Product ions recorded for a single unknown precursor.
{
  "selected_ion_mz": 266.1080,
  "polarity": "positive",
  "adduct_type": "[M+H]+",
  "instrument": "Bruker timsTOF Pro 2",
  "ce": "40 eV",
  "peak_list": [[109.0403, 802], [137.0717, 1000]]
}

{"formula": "C11H15N5OS", "smiles": "CCc1nnc(NC(=O)c2cc(C)n(CC)n2)s1", "name": "1-ethyl-N-(5-ethyl-1,3,4-thiadiazol-2-yl)-5-methyl-1H-pyrazole-3-carboxamide"}
